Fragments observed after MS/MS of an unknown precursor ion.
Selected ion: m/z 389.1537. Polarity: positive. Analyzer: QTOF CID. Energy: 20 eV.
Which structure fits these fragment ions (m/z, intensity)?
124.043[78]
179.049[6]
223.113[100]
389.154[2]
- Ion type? [M+H]+
- Suggest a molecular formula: C20H24N2O4S
- Any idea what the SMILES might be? CS(=O)(=O)CCNC(=O)NCc1ccc(-c2ccc3c(c2)CC(C)O3)cc1
